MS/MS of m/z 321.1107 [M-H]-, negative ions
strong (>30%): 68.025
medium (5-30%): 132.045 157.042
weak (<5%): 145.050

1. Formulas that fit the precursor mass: C16H14N6O2 (+0.5 ppm), C14H23ClO6 (-1.1 ppm), C12H23Cl2F3N2 (-3.3 ppm), C21H19FS (-3.6 ppm), C20H18O4 (-7.9 ppm); 59 CHNOPSFCl formulas within 10 ppm
2. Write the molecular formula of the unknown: C16H14N6O2
3. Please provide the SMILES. Cc1ccc(C(N)=O)cc1NC(=O)c1ccnc(-n2cncn2)c1
4. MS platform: Bruker timsTOF Pro 2
5. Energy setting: 60 eV
6. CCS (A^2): 191.7
